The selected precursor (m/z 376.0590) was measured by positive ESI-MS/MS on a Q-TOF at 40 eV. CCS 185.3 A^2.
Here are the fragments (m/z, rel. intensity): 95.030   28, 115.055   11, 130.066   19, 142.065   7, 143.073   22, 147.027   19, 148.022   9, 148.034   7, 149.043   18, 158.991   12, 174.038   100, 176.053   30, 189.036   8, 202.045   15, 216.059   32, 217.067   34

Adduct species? [M+H]+. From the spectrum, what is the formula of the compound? C17H14FN3O2S2. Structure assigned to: 4-fluoro-N-[5-(1-phenylcyclopropyl)-1,3,4-thiadiazol-2-yl]benzene-1-sulfonamide. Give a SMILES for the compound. O=S(=O)(Nc1nnc(C2(c3ccccc3)CC2)s1)c1ccc(F)cc1.
